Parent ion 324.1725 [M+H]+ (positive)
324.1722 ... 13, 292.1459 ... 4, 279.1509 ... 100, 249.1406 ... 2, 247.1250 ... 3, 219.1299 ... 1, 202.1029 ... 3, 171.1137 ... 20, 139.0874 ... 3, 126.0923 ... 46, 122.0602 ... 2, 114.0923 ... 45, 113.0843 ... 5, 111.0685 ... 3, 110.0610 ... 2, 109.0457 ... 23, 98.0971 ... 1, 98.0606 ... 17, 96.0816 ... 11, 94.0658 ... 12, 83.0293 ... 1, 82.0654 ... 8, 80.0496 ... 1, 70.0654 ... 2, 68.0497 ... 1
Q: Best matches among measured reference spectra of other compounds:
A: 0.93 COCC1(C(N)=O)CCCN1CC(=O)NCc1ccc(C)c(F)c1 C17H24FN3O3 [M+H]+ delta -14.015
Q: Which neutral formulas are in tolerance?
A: C16H22FN3O3 (+2.2 ppm), C16H25N3O2S (-4.7 ppm), C11H22F5N3O2 (+6.2 ppm), C16H22F5N (-6.2 ppm), C24H21N (-6.7 ppm); 29 CHNOPSFCl formulas within 10 ppm
Q: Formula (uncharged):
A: C16H22FN3O3
Q: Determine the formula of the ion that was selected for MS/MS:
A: C16H23FN3O3+
Q: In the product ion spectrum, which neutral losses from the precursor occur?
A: CH3NO (formamide (or NH3 + CO)) to 279.1509
Q: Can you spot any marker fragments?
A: 109.0457 = fluorobenzyl
Q: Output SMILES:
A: COCC1(C(N)=O)CCCN1CC(=O)NCc1ccccc1F
Q: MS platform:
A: Bruker timsTOF Pro 2
Q: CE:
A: 20/40/60 eV combined
Q: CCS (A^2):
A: 176.2
